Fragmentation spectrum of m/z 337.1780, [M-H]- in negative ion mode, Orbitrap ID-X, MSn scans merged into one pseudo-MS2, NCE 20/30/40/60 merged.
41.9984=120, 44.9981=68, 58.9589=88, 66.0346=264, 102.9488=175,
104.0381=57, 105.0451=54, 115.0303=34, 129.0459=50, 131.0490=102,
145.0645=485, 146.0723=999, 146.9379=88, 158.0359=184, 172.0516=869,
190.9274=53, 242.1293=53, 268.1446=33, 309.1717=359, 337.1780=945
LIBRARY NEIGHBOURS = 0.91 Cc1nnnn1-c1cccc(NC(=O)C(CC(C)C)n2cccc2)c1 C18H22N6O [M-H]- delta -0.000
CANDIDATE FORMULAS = C18H22N6O (-0.7 ppm), C23H24F2 (+2.0 ppm), C15H23FN6O2 (-4.1 ppm); 19 CHNOPSFCl formulas within 5 ppm
FORMULA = C18H22N6O
PRECURSOR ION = C18H21N6O-
SMILES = N#Cc1ccnc(OCC2CCCN(Cc3nnc4n3CCC4)C2)c1
